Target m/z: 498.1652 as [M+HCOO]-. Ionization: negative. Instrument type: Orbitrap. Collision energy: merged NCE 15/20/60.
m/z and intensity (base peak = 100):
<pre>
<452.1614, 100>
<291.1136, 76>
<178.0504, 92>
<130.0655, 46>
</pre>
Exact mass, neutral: 453.1689. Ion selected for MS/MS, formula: C28H24N3O6-. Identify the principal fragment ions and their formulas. 452.1614 C27H22N3O4-; 291.1136 C18H15N2O2-; 130.0655 C9H8N-. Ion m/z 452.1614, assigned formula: C27H22N3O4-. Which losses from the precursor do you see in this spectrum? CH2O2 (formic acid from the adduct) to 452.1614. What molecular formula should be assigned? C27H23N3O4. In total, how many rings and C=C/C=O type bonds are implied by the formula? 18. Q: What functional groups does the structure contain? amide, imide, benzene ring. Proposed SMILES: Cc1ccccc1NC(=O)C1CCc2ccccc2N1C(=O)c1ccc2c(c1)C(=O)N(C)C2=O.
